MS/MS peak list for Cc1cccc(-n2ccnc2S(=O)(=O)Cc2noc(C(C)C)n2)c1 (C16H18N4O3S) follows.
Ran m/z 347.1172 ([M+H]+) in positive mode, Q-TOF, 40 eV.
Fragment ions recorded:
strong, 30-100%: 146.061 159.092 177.049 205.044. medium, 5-30%: 118.066 130.066 162.031 186.103 223.054 277.076. weak, 0-5%: 117.058 119.073 131.073 158.084 169.077 198.103.
